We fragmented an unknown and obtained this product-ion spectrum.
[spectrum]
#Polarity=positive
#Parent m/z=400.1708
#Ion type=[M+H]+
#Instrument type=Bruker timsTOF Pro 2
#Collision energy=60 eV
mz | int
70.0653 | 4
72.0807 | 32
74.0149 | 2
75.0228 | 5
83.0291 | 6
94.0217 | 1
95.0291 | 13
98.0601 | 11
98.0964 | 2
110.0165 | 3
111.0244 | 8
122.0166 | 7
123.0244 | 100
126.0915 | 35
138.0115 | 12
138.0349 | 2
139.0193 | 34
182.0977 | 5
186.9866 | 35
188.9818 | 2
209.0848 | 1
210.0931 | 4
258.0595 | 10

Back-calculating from [M+H]+, 400.1708 - 1.0073 yields a neutral mass of 399.1635 Da.
Of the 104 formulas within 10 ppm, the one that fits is C18H26FN3O4S (+1.8 ppm, RDBE 7).
Here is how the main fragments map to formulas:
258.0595 C11H13FNO3S+, loss of C7H14N2O
186.9866 C7H4FO3S+, loss of C11H23N3O
126.0915 C7H12NO+, loss of C11H15FN2O3S
123.0244 C7H4FO+, loss of C11H23N3O3S
98.0601 C5H8NO+, loss of C13H19FN2O3S
95.0291 C6H4F+, loss of C12H23N3O4S
75.0228 C6H3+, loss of C12H24FN3O4S
72.0807 C4H10N+, loss of C14H17FN2O4S
70.0653 C4H8N+, loss of C14H19FN2O4S; pyrrolinium (proline/pyrrolidine immonium)
Fragment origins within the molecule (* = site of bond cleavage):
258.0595 *C(=O)c1cc(S(=O)(=O)N(CC)CC)ccc1F
186.9866 *C(=O)c1cc(S(*)(=O)=O)ccc1F
126.0915 *CCC(=O)N1CCCC1
123.0244 *C(=O)c1cc(*)ccc1F
Annotation: CCN(CC)S(=O)(=O)c1ccc(F)c(C(=O)NCCC(=O)N2CCCC2)c1, C18H26FN3O4S
